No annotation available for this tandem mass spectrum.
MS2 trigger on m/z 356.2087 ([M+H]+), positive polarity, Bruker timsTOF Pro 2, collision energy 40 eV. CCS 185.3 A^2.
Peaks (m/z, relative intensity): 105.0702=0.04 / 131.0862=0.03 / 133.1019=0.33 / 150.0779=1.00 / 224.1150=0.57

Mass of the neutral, [M+H]+ basis: 356.2087 - 1.0073 = 355.2014 Da
34 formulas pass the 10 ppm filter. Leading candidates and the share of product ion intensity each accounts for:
C19H25N5O2 +1.7 ppm, 100%
C14H26ClN9 +4.1 ppm, 100%
C18H29NO6 +5.5 ppm, 100%
C14H23F2N9 -8.5 ppm, 100%
C17H24F3N5 +8.6 ppm, 100%
Peak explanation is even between C19H25N5O2 and C14H26ClN9. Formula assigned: C19H25N5O2 (+1.7 ppm, RDBE 10).
Sub-formulas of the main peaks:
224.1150 C9H14N5O2+, loss of C10H12
150.0779 C6H8N5+, loss of C13H18O2
133.1019 C10H13+, loss of C9H13N5O2
131.0862 C10H11+, loss of C9H15N5O2
105.0702 C8H9+, loss of C11H17N5O2
Annotated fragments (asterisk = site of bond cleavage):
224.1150 *N(C)c1ncnc2c1ncn2C(CO)CO
150.0779 *N(C)c1ncnc2c1ncn2*
133.1019 *C(C)c1cc(C)ccc1C
131.0862 *C(C)c1cc(C)ccc1C
Output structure Cc1ccc(C)c(C(C)N(C)c2ncnc3c2ncn3C(CO)CO)c1, formula C19H25N5O2.
